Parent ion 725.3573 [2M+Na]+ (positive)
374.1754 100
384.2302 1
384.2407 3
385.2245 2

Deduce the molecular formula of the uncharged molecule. C19H26FNO4
What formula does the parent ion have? C38H52F2N2NaO8+
Which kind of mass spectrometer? Bruker timsTOF Pro 2
Energy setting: 20 eV
CCS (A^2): 267.6
